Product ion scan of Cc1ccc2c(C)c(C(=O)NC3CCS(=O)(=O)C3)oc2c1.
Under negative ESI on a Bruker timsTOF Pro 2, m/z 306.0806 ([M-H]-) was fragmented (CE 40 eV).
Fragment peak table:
| m/z | rel. int. | ion |
|---|---|---|
| 63.963 | 56 | O2S- |
| 74.992 | 3 | C2H3OS- |
| 78.986 | 100 | CH3O2S- |
| 96.046 | 54 | C5H6NO- |
| 117.072 | 18 | C9H9- |
| 145.066 | 95 | C10H9O- |
| 161.059 | 3 |  |
Ion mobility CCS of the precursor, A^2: 176.8
